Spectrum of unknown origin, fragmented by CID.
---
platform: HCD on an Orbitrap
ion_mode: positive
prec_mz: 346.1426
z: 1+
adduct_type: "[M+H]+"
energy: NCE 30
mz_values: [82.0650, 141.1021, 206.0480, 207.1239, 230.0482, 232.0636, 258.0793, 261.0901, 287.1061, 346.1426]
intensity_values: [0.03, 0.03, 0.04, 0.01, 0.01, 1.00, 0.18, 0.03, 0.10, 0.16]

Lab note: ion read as [M+H]+, so M = 346.1426 - 1.0073 = 345.1353 Da.
Mass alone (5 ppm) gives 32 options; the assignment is C17H20ClN5O, error -0.9 ppm, RDBE 10.
Fragment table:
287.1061 C15H16ClN4+, loss of C2H5NO
261.0901 C13H14ClN4+, loss of C4H7NO
258.0793 C14H13ClN3+, loss of C3H8N2O
232.0636 C12H11ClN3+, loss of C5H10N2O
206.0480 C10H9ClN3+, loss of C7H12N2O
141.1021 C7H13N2O+, loss of C10H8ClN3
Fragment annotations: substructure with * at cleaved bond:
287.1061 *CN1CCN(c2ccc(-c3ccccc3Cl)nn2)CC1
258.0793 *CCN(CC*)c1ccc(-c2ccccc2Cl)nn1
206.0480 *N(*)c1ccc(-c2ccccc2Cl)nn1
141.1021 *CCN(CC*)CC(=O)NC
Pretty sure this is CNC(=O)CN1CCN(c2ccc(-c3ccccc3Cl)nn2)CC1 - formula checks out as C17H20ClN5O.
